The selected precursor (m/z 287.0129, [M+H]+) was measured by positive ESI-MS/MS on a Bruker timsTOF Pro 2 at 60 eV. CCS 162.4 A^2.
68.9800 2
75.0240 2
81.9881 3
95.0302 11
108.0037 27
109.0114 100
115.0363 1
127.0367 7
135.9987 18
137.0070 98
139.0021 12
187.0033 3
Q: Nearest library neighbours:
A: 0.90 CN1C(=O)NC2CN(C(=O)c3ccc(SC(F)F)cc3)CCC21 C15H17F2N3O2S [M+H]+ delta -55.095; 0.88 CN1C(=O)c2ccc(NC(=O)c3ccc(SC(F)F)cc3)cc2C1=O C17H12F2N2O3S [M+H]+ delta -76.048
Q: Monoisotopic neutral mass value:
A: 286.0046
Q: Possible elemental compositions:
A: C13H4ClFN4O (-0.5 ppm), C11H8F2N2OS2 (+3.5 ppm), C13H6F4OS (-6.7 ppm), C6H6F3N4O4P (-7.9 ppm), C13H9ClF2OS (+8.9 ppm); 58 CHNOPSFCl formulas within 10 ppm
Q: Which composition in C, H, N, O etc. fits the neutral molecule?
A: C11H8F2N2OS2
Q: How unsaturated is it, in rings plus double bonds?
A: 8
Q: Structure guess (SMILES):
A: O=C(Nc1nccs1)c1ccc(SC(F)F)cc1
